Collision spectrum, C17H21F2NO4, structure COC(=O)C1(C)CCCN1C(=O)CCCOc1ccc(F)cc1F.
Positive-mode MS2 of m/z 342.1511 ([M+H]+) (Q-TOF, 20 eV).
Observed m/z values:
high, above 30% of base peak: 84.0812 [C5H10N+]; 144.1026 [C7H14NO2+]; 282.1310 [C15H18F2NO2+]; 342.1525 [C17H22F2NO4+]
mid, 5-30%: 199.0573 [C10H9F2O2+]; 212.1291; 310.1258 [C16H18F2NO3+]
CCS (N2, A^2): 176.3
